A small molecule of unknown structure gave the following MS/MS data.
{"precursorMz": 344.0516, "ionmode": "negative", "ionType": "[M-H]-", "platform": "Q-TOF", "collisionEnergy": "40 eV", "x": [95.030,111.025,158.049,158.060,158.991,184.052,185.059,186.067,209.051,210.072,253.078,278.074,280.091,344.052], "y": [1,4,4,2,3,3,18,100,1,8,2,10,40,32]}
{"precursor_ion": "C16H11FN3O3S-", "fragments": "186.067 C10H8N3O-; 184.052 C10H6N3O-", "formula": "C16H12FN3O3S", "smiles": "N(c1cccc(-c2ccc(=O)[nH]n2)c1)S(=O)(=O)c1cccc(F)c1"}
